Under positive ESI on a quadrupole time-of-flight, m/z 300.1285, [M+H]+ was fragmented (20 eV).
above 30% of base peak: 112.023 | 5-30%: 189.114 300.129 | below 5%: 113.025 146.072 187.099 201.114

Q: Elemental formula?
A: C15H17N5S
Q: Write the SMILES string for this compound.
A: Cc1ncc(CN2CCN(c3ccc(C#N)cn3)CC2)s1
